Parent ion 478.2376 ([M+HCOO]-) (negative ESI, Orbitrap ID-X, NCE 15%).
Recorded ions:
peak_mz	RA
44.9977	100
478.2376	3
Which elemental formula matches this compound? C23H35N3O3S. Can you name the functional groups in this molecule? amide; tertiary amine; morpholine; thiophene. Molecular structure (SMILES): O=C(NCCCN1CCOCC1)C1CCc2sc(C(=O)N3CCCCCC3)cc2C1. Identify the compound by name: 2-(AZEPANE-1-CARBONYL)-N-[3-(MORPHOLIN-4-YL)PROPYL]-4,5,6,7-TETRAHYDRO-1-BENZOTHIOPHENE-5-CARBOXAMIDE.
